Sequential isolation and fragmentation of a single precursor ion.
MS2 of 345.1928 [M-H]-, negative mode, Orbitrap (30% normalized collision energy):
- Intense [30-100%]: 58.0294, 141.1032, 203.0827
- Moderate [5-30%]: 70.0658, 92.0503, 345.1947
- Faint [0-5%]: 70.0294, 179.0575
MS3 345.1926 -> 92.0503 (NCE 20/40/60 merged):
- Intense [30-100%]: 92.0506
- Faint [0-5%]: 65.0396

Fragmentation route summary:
C18H25N4O3- -(C12H19N3O3)-> C6H6N-
FORMULA: C18H26N4O3
SMILES: CC(=O)N1CCCN(C(=O)Nc2ccc(C(=O)NC(C)C)cc2)CC1
